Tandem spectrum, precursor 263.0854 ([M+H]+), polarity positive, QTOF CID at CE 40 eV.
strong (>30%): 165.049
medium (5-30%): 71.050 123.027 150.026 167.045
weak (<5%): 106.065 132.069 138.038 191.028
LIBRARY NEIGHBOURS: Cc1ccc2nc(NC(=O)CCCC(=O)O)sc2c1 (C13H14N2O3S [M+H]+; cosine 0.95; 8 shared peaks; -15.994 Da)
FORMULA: C13H14N2O2S
SMILES: Cc1ccc2nc(NC(=O)C3CCCO3)sc2c1
